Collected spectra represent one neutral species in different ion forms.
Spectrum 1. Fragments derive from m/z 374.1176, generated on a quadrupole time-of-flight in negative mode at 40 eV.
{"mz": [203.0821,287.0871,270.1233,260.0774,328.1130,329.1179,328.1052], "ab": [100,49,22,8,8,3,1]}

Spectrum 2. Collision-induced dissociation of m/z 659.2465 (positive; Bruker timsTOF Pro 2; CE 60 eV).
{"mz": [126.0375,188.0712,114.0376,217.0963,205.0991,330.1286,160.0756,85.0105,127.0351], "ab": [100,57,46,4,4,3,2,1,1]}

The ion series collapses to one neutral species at 329.1194 from 374.1176 as [M+HCOO]-, 329.1196 from 659.2465 as [2M+H]+.
Question: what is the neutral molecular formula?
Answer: C17H19N3O2S
Question: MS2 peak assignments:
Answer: from the [M+HCOO]- precursor, 328.1130 C17H18N3O2S-; 287.0871 C15H15N2O2S-; 203.0821 C11H11N2O2-
Question: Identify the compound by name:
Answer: N-[(2,4-dimethyl-1,3-thiazol-5-yl)methyl]-3-(2-oxopyrrolidin-1-yl)benzamide
Question: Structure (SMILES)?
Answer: Cc1nc(C)c(CNC(=O)c2cccc(N3CCCC3=O)c2)s1
